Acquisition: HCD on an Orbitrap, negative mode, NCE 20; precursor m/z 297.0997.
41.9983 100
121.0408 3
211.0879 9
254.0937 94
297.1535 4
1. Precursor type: [M-H]-
2. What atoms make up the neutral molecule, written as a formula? C15H14N4O3
3. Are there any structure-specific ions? 41.9983 = cyanate
4. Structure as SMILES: NC(=O)c1cccc(C(=O)NC(C(N)=O)c2ccccc2)n1
